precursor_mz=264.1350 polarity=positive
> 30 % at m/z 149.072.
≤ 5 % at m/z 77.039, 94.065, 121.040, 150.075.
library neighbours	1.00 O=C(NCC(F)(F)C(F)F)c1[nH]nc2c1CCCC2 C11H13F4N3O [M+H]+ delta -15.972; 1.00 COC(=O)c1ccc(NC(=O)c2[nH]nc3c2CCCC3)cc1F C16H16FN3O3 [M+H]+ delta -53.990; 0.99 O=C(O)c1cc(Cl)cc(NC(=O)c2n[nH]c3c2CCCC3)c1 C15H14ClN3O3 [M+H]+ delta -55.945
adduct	[M+H]+
candidate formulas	C10H18FN3O4 (-1.6 ppm), C13H17N3O3 (+2.8 ppm), C12H22ClNO3 (-4.2 ppm), C8H17F4N3O2 (+7.7 ppm); 11 CHNOPSFCl formulas within 10 ppm
formula	C13H17N3O3
smiles	O=C(O)C1CCN(C(=O)c2n[nH]c3c2CCCC3)C1
instrument	Bruker timsTOF Pro 2
collision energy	40 eV
ccs	159.7
